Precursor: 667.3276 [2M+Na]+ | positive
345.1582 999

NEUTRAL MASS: 322.1681
FORMULA: C20H22N2O2
INSTRUMENT: Bruker timsTOF Pro 2
COLLISION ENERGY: 40 eV
CCS: 255.6
